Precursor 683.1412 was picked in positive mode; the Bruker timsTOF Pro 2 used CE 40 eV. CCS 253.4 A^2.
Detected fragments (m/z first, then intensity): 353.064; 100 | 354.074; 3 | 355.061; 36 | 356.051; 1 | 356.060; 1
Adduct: [2M+Na]+
Formula: C15H14ClF3N2O
Fragments: 353.064 C15H14ClF3N2NaO+
